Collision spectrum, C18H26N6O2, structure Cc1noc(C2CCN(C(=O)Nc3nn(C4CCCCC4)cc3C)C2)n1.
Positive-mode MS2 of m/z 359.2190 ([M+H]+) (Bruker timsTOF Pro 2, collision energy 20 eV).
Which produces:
154.098  100, 206.129  90, 359.220  74, 277.142  52, 124.051  38, 180.077  6
